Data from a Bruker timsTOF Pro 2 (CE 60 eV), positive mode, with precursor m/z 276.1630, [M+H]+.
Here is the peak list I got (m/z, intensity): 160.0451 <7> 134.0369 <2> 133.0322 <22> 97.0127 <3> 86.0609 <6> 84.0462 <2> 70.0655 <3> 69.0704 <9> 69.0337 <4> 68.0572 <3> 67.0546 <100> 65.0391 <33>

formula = C13H25NO3S
smiles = CC(C)CN(C(=O)C1CCS(=O)(=O)CC1)C(C)C
